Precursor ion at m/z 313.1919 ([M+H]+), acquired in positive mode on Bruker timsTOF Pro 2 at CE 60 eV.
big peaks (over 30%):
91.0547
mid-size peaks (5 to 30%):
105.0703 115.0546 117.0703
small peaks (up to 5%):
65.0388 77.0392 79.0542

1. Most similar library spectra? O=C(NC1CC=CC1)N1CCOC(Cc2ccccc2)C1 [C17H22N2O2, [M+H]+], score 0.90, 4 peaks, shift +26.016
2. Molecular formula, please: C19H24N2O2
3. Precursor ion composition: C19H25N2O2+
4. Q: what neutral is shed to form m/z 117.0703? C10H16N2O2
5. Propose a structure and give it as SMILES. O=C(NCCCc1ccccc1)NC(CO)Cc1ccccc1
